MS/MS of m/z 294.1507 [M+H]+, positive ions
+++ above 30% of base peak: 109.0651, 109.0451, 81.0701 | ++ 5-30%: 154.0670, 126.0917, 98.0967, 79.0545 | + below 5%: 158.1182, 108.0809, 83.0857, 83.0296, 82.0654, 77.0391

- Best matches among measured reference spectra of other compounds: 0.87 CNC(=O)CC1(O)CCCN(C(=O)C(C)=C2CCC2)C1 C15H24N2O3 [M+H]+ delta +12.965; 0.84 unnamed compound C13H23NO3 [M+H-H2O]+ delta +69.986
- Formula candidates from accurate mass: C16H20FNO3 (+2.4 ppm), C11H21ClFN5O (+5.3 ppm), C19H19NO2 (+6.3 ppm), C11H23N3O4S (+8.5 ppm); 19 CHNOPSFCl formulas within 10 ppm
- What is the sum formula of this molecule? C16H20FNO3
- Which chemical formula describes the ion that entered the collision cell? C16H21FNO3+
- Can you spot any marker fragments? 109.0451 = fluorobenzyl, 77.0391 = phenyl
- What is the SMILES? COC(=O)C1CCCCC1NC(=O)Cc1ccccc1F
- Library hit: methyl 2-[2-(2-fluorophenyl)acetamido]cyclohexane-1-carboxylate
- Instrument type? Bruker timsTOF Pro 2
- Which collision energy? 40 eV
- CCS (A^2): 161.9
